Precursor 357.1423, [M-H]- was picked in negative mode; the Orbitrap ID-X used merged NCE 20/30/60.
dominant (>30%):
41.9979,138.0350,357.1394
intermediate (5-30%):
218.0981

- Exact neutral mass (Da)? 358.1493
- Candidate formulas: C20H20F2N2O2 (+0.8 ppm), C23H22N2S (-2.2 ppm), C15H21ClF2N6 (+3.2 ppm); 37 CHNOPSFCl formulas within 5 ppm
- what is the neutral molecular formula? C20H20F2N2O2
- Do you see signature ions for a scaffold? 41.9979 = cyanate
- What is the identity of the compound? 3-fluoro-N-[4-[(3-fluorobenzoyl)amino]cyclohexyl]benzamide
- Write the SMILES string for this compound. O=C(NC1CCC(NC(=O)c2cccc(F)c2)CC1)c1cccc(F)c1
